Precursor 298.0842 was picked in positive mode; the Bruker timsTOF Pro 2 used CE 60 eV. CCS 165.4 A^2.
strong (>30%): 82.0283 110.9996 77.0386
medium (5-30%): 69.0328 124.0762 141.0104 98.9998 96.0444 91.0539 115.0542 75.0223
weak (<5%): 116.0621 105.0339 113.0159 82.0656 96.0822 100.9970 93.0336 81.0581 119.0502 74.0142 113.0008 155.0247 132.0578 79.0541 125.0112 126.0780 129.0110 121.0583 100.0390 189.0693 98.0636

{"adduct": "[M+H]+", "neutral_mass": "297.0768", "precursor_ion": "C14H17ClNO4+", "fragments": "124.0762 C7H10NO+, 110.9996 C6H4Cl+, 82.0283 C4H4NO+, 77.0386 C6H5+, 69.0328 C4H5O+", "diagnostic_ions": "77.0386 = phenyl", "formula": "C14H16ClNO4", "rdbe": "7", "groups": "carboxylic acid; amide; benzene ring; aryl chloride", "smiles": "O=C(CCCOc1ccccc1Cl)NC1(C(=O)O)CC1", "name": "1-[4-(2-chlorophenoxy)butanamido]cyclopropane-1-carboxylic acid"}
